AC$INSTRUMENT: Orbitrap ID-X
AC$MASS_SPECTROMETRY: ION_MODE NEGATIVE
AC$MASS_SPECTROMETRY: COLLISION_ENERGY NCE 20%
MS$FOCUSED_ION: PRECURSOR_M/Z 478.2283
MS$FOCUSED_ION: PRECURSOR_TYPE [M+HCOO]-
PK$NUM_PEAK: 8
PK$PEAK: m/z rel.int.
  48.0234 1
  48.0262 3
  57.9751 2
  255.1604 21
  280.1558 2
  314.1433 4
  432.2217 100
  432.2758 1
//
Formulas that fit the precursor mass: C25H31N5S (+0.2 ppm), C22H32FN5OS (-2.5 ppm), C27H32ClN3 (+3.7 ppm); 43 CHNOPSFCl formulas within 5 ppm. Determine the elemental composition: C25H31N5S. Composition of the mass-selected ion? C26H32N5O2S-. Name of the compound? 3-[4-METHYL-2-(4-METHYLPIPERAZIN-1-YL)QUINOLIN-6-YL]-1-[2-(3-METHYLPHENYL)ETHYL]THIOUREA. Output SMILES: Cc1cccc(CCNC(=S)Nc2ccc3nc(N4CCN(C)CC4)cc(C)c3c2)c1.
